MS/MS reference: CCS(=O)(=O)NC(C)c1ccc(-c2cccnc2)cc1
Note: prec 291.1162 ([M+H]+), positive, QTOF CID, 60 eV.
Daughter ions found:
78.035 / 6 <C5H4N+>
127.055 / 5
128.063 / 7
129.069 / 6
143.074 / 4
154.066 / 45 <C11H8N+>
155.073 / 30 <C11H9N+>
156.081 / 30 <C11H10N+>
167.074 / 4 <C12H9N+>
181.077 / 7 <C12H9N2+>
182.096 / 17 <C13H12N+>
183.092 / 100 <C12H11N2+>
197.108 / 13 <C13H13N2+>
